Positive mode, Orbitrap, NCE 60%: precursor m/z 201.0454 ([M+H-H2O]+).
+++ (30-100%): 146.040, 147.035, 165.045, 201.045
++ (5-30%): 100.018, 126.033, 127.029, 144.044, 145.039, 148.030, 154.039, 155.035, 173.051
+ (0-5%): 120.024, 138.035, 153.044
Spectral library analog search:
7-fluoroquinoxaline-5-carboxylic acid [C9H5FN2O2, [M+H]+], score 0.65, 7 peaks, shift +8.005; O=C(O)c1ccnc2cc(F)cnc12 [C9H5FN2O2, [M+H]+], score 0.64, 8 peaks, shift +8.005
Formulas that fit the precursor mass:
C8H11ClF4 (+0.7 ppm), C6H8ClFN6 (+1.8 ppm), C11H7FN2O2 (-2.1 ppm), C12H11O2P (-4.5 ppm); 5 CHNOPSFCl formulas within 5 ppm
Best-fit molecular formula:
C11H7FN2O2
Predicted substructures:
carboxylic acid, benzene ring, pyrimidine, aryl fluoride
Name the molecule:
2-fluoro-6-(pyrimidin-2-yl)benzoic acid
Propose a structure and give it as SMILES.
n1cccnc1-c1cccc(F)c1C(=O)O
